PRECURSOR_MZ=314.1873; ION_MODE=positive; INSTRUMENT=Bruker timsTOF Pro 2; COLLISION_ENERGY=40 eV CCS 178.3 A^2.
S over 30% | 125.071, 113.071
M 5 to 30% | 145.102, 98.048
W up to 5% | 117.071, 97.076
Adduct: [M+H]+
Neutral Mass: 313.1790
Precursor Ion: C18H24N3O2+
Fragments: 145.102 C11H13+, 125.071 C6H9N2O+, 113.071 C5H9N2O+
Formula: C18H23N3O2
Rdbe: 9
Groups: amide; methoxy; benzene ring; pyrazole
Smiles: COc1nn(C)cc1CNC(=O)C1(c2cccc(C)c2)CCC1
Name: N-[(3-methoxy-1-methyl-1H-pyrazol-4-yl)methyl]-1-(3-methylphenyl)cyclobutane-1-carboxamide
